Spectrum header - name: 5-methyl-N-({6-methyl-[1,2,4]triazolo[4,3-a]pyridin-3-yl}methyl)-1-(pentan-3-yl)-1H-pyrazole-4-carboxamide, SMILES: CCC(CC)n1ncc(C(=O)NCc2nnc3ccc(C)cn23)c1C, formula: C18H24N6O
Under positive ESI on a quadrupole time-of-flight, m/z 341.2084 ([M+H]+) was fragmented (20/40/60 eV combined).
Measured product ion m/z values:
80.0496=3
92.0496=6
107.0607=8
109.0400=100
134.0718=30
146.0718=28
163.0983=14
179.1185=44
271.1313=4
341.2097=77
